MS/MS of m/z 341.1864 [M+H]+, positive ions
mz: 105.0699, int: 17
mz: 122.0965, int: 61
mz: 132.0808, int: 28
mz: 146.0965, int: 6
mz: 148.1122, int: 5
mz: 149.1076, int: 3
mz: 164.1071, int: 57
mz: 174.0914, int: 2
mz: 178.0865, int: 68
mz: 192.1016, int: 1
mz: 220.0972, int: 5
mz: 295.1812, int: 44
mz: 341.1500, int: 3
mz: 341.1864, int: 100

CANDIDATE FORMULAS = C12H26ClFN6O2 (+0.4 ppm), C20H24N2O3 (+1.3 ppm), C17H28ClF3O (+3.1 ppm), C19H29ClO3 (-4.1 ppm); 19 CHNOPSFCl formulas within 5 ppm
FORMULA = C20H24N2O3
FRAGMENTS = 295.1812 C19H23N2O+; 220.0972 C12H14NO3+; 178.0865 C10H12NO2+; 164.1071 C10H14NO+; 146.0965 C10H12N+; 132.0808 C9H10N+; 122.0965 C8H12N+; 105.0699 C8H9+
NEUTRAL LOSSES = CH2O2 (formic acid (or H2O + CO)) to 295.1812
NAME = 4-((2,5-dimethylphenyl)amino)-4-oxo-2-(phenethylamino)butanoic acid
SMILES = Cc1ccc(C)c(NC(=O)CC(NCCc2ccccc2)C(=O)O)c1
INSTRUMENT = Orbitrap ID-X
COLLISION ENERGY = NCE 20%
